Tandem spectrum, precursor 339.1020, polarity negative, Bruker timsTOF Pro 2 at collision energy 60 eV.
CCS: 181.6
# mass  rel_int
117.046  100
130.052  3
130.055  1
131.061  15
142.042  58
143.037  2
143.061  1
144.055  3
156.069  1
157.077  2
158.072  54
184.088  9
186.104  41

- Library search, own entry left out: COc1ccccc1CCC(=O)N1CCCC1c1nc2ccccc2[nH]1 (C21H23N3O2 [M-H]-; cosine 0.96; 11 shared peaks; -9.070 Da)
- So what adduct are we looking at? [M-H]-
- Give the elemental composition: C18H17ClN4O
- Annotate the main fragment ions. 158.072 C9H8N3-; 142.042 C8H4N3-; 117.046 C7H5N2-
- Structure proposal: O=C(Nc1ccc(Cl)cc1)N1CCCC1c1nc2ccccc2[nH]1
